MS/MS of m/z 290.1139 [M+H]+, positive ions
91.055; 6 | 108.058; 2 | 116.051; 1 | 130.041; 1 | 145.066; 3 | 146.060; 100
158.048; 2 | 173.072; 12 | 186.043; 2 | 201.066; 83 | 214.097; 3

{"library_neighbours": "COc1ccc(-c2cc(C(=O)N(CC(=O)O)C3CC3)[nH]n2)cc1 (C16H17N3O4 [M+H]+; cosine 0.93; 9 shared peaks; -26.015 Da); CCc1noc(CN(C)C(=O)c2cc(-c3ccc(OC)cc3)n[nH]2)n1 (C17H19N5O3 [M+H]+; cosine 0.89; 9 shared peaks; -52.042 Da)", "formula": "C14H15N3O4", "smiles": "COC(=O)CNC(=O)c1cc(-c2ccc(OC)cc2)n[nH]1", "instrument": "Bruker timsTOF Pro 2", "collision_energy": "40 eV", "ccs": "169.4"}
